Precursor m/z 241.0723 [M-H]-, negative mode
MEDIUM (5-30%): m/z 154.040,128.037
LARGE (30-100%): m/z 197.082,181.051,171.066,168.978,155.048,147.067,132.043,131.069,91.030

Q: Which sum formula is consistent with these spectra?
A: C12H10N4O2
Q: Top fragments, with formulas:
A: 197.082 C11H9N4-, 181.051 C10H5N4-, 128.037 C8H4N2-
Q: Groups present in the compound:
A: carboxylic acid; pyridine; imidazole; pyrazole
Q: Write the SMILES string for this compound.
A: Cn1cc(-c2cn3ccc(C(=O)O)cc3n2)cn1
Q: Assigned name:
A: 2-(1-methyl-1H-pyrazol-4-yl)imidazo[1,2-a]pyridine-7-carboxylic acid
Q: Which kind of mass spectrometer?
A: Orbitrap ID-X
Q: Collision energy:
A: 60% (normalized)
